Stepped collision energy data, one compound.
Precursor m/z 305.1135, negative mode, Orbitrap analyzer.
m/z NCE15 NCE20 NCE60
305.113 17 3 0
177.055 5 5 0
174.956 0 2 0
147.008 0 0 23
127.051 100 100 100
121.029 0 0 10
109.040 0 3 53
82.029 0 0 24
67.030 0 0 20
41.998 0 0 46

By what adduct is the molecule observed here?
[M-H]-
Write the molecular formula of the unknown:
C15H18N2O5
Suggested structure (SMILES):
c1(CC(=O)NC2CCC(=O)NC2=O)ccc(OC)c(OC)c1
